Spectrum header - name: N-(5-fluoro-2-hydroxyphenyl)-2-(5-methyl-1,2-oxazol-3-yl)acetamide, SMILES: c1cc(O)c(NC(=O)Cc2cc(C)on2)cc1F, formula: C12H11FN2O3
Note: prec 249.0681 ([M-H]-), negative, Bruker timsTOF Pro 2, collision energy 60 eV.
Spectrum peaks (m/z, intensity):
strong (>30%): 125.028 [C6H4FNO-] 126.036 [C6H5FNO-]
medium (5-30%): 82.030 [C4H4NO-] 88.019 [C6H2N-] 89.003 [C6HO-] 106.029 [C6H4NO-] 109.009 111.025 [C6H4FO-] 136.020 [C7H3FNO-] 152.015 [C7H3FNO2-]
weak (<5%): 105.022 [C6H3NO-] 138.036 [C7H5FNO-]
Ion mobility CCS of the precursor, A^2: 150.9
